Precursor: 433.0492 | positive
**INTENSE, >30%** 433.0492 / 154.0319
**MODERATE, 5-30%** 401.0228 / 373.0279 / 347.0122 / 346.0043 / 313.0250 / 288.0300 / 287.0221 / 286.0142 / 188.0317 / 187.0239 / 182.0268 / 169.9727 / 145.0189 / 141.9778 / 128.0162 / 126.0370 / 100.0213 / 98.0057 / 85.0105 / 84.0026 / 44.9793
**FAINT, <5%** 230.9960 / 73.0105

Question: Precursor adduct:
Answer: [M+H]+
Question: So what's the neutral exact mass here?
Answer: 432.0425
Question: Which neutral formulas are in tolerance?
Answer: C17H15F3N2O4S2 (-1.4 ppm), C19H16ClF3O4S (+2.2 ppm), C25H8F4O3 (+2.2 ppm), C16H13F4N4O2PS (-3.2 ppm); 177 CHNOPSFCl formulas within 5 ppm
Question: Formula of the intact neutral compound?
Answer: C17H15F3N2O4S2
Question: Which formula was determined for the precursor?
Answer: C17H16F3N2O4S2+
Question: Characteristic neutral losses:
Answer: CH4O (methanol) to 401.0228
Question: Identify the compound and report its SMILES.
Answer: FC(F)(F)Oc1ccc(-n2c(SC(C)C(=O)OC)nc3c(c2=O)SCC3)cc1
Question: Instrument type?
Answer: Orbitrap ID-X, MSn scans merged into one pseudo-MS2
Question: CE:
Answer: NCE 20/40/45/60 merged
